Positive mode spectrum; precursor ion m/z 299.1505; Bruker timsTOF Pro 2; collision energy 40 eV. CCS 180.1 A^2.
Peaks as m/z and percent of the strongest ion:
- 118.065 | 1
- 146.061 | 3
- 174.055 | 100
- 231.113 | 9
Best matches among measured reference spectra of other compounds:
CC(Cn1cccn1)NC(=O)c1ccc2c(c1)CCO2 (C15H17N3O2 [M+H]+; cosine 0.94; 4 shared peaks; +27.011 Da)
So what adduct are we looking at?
[M+H]+
Possible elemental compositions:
C16H18N4O2 (+0.8 ppm), C11H21F3N4S (-2.3 ppm), C13H24F2O3S (+6.0 ppm), C10H20F2N4O4 (-6.8 ppm), C14H17F3N4 (+9.0 ppm); 29 CHNOPSFCl formulas within 10 ppm
Candidate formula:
C16H18N4O2
Best-matching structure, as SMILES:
O=C1CCc2cc(C(=O)NCCCn3ccnc3)ccc2N1
